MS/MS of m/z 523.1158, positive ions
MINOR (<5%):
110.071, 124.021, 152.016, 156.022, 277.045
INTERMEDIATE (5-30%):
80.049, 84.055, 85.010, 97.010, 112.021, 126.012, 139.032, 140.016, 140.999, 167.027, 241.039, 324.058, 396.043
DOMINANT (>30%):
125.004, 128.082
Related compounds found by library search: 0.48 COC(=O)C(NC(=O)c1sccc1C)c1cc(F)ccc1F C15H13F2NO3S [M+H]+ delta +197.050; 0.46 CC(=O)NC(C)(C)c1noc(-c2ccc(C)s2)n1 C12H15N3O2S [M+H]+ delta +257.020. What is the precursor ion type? [M+H]+. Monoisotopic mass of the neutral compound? 522.1104. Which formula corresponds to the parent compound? C19H22N8O6S2. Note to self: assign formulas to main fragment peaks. 396.043 C14H14N5O5S2+; 324.058 C12H14N5O2S2+; 167.027 C7H7N2OS+; 140.016 C6H6NOS+; 128.082 C5H10N3O+; 126.012 C4H4N3S+; 125.004 C4H3N3S+; 112.021 C5H6NS+. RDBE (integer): 13. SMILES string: CON=C(C(=O)NC1C(=O)N2C(C(=O)O)=C(Cn3ccc(=N)n3CCO)CSC12)c1csc(N)n1. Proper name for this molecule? cefoselisum. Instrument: Orbitrap ID-X. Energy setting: merged NCE 15/20/60.
